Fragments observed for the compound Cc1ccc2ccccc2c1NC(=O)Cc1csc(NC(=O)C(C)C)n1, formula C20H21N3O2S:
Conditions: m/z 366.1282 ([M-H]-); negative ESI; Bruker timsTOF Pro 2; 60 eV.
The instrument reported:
68.0018:0.03
103.0225:0.06
111.0573:1.00
113.0188:0.08 "C4H5N2S-"
